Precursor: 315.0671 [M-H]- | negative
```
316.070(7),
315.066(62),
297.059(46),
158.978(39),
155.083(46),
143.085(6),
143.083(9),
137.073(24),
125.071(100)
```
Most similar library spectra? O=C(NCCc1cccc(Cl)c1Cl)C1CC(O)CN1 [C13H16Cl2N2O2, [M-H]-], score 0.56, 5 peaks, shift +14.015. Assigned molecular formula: C14H18Cl2N2O2. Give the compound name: 4-[4-(3,4-dichlorophenyl)butanamido]butanamide. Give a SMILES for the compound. C(=O)(CCCc1ccc(Cl)c(Cl)c1)NCCCC(N)=O. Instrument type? Bruker timsTOF Pro 2. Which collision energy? stepped 20/40 eV. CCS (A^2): 176.2.
